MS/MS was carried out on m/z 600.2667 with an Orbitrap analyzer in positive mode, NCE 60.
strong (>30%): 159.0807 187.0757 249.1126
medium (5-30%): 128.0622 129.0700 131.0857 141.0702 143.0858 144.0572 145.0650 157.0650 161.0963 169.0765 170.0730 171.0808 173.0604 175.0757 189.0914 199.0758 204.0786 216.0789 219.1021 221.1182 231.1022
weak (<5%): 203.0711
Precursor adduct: [M+NH4]+. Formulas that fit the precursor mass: C28H38O13 (+2.8 ppm), C22H31FN10O8 (+3.2 ppm), C20H33F3N10O5S (+3.5 ppm), C22H42F3N2O8PS (-3.9 ppm); 292 CHNOPSFCl formulas within 5 ppm. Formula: C28H38O13. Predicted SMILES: COc1cc(C2c3c(cc(OC)c(O)c3OC)CC(COC3OC(CO)C(O)C(O)C3O)C2CO)cc(OC)c1O.
